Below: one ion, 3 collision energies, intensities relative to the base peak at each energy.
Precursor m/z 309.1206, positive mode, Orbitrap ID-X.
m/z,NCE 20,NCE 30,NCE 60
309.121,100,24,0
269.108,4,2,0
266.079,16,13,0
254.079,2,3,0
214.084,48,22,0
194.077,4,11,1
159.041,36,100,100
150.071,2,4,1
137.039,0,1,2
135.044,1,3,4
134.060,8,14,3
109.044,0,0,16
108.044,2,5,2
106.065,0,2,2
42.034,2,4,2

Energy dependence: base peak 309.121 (C16H16F3N2O+) at low CE -> 159.041 (C8H6F3+) at high CE.
Question: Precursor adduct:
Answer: [M+H]+
Question: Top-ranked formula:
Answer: C16H15F3N2O
Question: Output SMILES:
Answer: C1(Oc2ccncc2)CN(Cc2ccccc2C(F)(F)F)C1
